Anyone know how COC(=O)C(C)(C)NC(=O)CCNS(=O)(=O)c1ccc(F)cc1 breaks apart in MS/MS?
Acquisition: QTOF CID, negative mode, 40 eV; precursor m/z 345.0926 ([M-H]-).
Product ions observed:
m/z (Th)   abundance  assignment
--------------------------------
126.056    100        C6H8NO2-
174.004    55         C6H5FNO2S-
82.067     16         C5H8N-
158.993    12         C6H4FO2S-
110.041    9
111.033    6
95.031     6          C6H4F-
227.029    4          C9H8FN2O2S-
83.051     3          C5H7O-
